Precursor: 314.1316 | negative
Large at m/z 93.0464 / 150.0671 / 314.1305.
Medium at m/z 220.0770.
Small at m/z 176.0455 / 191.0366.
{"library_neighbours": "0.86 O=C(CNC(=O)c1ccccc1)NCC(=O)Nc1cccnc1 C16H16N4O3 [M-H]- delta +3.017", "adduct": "[M-H]-", "candidate_formulas": "C17H18FN3O2 (+1.8 ppm), C9H25N5O3S2 (-3.2 ppm), C12H18F5N3O (+5.9 ppm), C13H27Cl2NO3 (+6.6 ppm), C11H23ClFN3O4 (+8.8 ppm); 34 CHNOPSFCl formulas within 10 ppm", "formula": "C17H18FN3O2", "rdbe": "10", "smiles": "CCC(C(=O)NCC(=O)Nc1cccnc1)c1ccc(F)cc1", "instrument": "Bruker timsTOF Pro 2", "collision_energy": "20/40/60 eV combined", "ccs": "180.2"}
